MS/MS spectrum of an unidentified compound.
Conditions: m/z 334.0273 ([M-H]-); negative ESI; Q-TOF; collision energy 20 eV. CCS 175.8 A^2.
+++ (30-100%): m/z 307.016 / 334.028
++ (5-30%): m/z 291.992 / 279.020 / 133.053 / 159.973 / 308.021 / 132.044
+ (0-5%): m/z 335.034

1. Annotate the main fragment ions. 307.016 C13H9Cl2N4O-; 291.992 C12H6Cl2N4O-; 279.020 C12H9Cl2N4-; 159.973 C6H4Cl2N-; 132.044 C8H6NO-
2. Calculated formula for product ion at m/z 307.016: C13H9Cl2N4O-
3. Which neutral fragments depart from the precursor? CHN (hydrogen cyanide) to 307.016
4. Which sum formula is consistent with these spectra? C14H11Cl2N5O
5. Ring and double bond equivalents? 11
6. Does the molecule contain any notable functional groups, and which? amide, nitrile, benzene ring, aryl chloride
7. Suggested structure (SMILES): c1cc(Cl)c(Cl)cc1NC(=O)CN(C)c1nccnc1C#N
